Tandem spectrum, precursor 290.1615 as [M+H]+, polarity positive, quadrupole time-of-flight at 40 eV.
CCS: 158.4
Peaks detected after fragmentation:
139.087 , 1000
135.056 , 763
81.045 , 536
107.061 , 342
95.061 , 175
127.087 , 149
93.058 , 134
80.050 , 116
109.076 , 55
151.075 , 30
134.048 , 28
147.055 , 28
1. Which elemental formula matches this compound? C14H19N5O2
2. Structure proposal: COCCn1cc(CNC(=O)NCc2ccncc2)cn1
